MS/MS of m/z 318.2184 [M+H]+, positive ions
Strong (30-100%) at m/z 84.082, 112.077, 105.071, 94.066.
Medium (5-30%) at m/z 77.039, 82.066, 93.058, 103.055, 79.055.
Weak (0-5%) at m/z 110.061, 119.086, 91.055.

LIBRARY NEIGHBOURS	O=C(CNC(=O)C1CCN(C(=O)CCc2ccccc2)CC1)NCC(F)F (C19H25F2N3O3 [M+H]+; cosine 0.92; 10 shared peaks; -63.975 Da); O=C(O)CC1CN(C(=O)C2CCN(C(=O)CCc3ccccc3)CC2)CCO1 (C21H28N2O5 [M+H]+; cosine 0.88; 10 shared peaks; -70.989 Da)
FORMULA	C18H27N3O2
PRECURSOR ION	C18H28N3O2+
DIAGNOSTIC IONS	84.082 = tetrahydropyridinium (piperidine type), 77.039 = phenyl
RDBE	7
SMILES	Cc1cccc(C(C)(C)CNC(=O)N2CCC(C(N)=O)CC2)c1
INSTRUMENT	Bruker timsTOF Pro 2
COLLISION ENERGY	60 eV
CCS	175.9
